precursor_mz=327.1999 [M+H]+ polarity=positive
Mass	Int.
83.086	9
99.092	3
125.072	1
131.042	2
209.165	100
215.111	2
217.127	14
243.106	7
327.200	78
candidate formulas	C16H24F2N4O (+2.5 ppm), C9H27N8O3P (-5.4 ppm), C19H23FN4 (+6.0 ppm); 25 CHNOPSFCl formulas within 10 ppm
formula	C16H24F2N4O
smiles	c1(CN2CCN(C(=O)C(C)(C)C3CC3)CC2)nccn1C(F)F
instrument	Bruker timsTOF Pro 2
collision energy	20 eV
ccs	175.4
